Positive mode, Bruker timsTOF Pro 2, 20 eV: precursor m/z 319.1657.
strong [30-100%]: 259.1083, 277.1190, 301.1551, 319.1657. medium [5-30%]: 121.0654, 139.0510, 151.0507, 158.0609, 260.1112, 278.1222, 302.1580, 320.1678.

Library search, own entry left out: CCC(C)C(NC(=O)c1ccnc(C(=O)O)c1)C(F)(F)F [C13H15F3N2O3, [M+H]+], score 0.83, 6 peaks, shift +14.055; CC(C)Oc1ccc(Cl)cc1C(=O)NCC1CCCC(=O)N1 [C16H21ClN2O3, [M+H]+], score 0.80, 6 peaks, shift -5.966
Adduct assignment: [M+H]+
What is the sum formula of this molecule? C17H22N2O4
Neutral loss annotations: H2O (water) to 301.1551; C3H6 (propene) to 277.1190
In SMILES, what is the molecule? CC(C)Oc1cccnc1C(=O)N1CCC2(CC1)CC2C(=O)O
